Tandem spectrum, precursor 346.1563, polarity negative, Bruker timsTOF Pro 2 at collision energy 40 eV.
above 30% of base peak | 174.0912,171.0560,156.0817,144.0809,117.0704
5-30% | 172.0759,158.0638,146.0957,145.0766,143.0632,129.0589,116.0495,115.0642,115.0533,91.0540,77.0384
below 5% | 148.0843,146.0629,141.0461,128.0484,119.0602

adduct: [M-H]-
formula: C21H21N3O2
smiles: O=C(NCc1cccc2cc[nH]c12)N1CCC2(C1)OCc1ccccc12
